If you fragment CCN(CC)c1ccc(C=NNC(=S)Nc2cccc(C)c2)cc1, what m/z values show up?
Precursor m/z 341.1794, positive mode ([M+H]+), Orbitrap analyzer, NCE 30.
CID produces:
176.1308  100, 175.1230  43, 149.1198  26, 234.1060  24, 161.1073  10, 177.1387  8, 205.0670  5, 134.0964  3
